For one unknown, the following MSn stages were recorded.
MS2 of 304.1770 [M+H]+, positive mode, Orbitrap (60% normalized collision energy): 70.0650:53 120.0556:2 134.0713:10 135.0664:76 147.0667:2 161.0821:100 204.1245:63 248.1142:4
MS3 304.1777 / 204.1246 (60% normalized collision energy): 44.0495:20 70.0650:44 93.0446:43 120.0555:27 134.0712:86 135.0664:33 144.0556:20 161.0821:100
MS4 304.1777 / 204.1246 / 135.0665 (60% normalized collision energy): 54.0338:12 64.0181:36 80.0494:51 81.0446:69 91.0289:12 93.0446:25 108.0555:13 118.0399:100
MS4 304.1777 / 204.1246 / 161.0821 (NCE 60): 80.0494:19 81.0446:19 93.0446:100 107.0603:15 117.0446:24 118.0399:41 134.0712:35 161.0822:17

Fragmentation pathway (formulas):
C15H22N5O2+, minus C5H8O2 gives C10H14N5+, minus C4H7N gives C6H7N4+
C15H22N5O2+, minus C5H8O2 gives C10H14N5+, minus C2H5N gives C8H9N4+
FORMULA: C15H21N5O2
SMILES: c1nc(N2CCN(C(=O)OC(C)(C)C)CC2)c2[nH]ccc2n1
